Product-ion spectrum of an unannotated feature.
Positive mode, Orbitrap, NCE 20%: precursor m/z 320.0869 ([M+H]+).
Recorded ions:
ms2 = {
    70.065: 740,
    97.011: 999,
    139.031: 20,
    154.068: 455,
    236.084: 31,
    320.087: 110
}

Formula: C17H18ClNOS
Smiles: O=C(CCc1cccc(Cl)c1)N(Cc1ccsc1)C1CC1
